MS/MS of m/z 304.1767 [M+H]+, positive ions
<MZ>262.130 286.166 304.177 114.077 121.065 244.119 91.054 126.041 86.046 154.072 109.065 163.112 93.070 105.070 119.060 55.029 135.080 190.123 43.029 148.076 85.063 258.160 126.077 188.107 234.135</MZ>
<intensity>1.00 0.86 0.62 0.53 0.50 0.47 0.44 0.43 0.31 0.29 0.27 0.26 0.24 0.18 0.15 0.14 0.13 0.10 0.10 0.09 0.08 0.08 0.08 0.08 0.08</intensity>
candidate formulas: C15H21N5O2 (-0.3 ppm), C15H29NOS2 (+1.2 ppm), C12H25ClF3N3 (+1.7 ppm), C10H22ClN9 (+2.5 ppm), C10H24F3N5S (-3.4 ppm); 9 CHNOPSFCl formulas within 5 ppm
formula: C15H21N5O2
fragments: 286.166 C15H20N5O+; 262.130 C12H16N5O2+; 114.077 C3H8N5+
smiles: CCn1nnc(NC(=O)COc2cc(C)ccc2C(C)C)n1
instrument: Orbitrap ID-X, MSn scans merged into one pseudo-MS2
collision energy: stepped or merged NCE 15/20/40/60
